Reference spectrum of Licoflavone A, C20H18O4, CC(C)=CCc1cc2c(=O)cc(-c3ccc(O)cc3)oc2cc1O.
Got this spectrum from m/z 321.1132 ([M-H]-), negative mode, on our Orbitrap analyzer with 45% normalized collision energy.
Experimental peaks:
[117.034, 33.4] "C8H5O-"; [203.071, 4.9]; [237.054, 4.9] "C15H9O3-"; [265.049, 10.0] "C16H9O4-"; [266.057, 100.0] "C16H10O4-"; [321.112, 25.1] "C20H17O4-"
